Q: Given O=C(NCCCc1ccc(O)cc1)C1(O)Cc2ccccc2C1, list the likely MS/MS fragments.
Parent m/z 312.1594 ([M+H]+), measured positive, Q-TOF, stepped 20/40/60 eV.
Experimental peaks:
strong (>30%): 107.050 117.070 133.065 178.087
medium (5-30%): 77.038 79.054 91.054 105.070 115.055 152.108 312.160
weak (<5%): 143.050
Ion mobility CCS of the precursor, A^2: 168.1
